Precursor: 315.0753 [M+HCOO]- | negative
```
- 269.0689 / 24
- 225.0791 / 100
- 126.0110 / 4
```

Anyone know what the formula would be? C12H15ClN2O3. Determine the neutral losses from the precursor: CH2O2 (formic acid from the adduct) to 269.0689. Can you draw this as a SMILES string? CC(C)(C)NC(=O)Nc1ccc(Cl)c(C(=O)O)c1. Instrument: Orbitrap ID-X. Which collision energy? NCE 20%.
